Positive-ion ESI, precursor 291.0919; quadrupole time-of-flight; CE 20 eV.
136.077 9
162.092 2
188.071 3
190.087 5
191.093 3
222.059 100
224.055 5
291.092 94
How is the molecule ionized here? [M+H]+
Formula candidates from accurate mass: C13H14N4O2S (+3.0 ppm), C6H14F3N6O2P (-7.5 ppm), C8H14F4N4OS (+7.5 ppm); 47 CHNOPSFCl formulas within 10 ppm
What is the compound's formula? C13H14N4O2S
Composition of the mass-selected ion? C13H15N4O2S+
Major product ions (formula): 222.059 C11H12NO2S+, 190.087 C11H12NO2+, 136.077 C8H10NO+
Putative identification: 1-(2-methoxyphenyl)-3-(4H-1,2,4-triazol-3-ylsulfanyl)pyrrolidin-2-one
Any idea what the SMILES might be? COc1ccccc1N1CCC(Sc2nnc[nH]2)C1=O
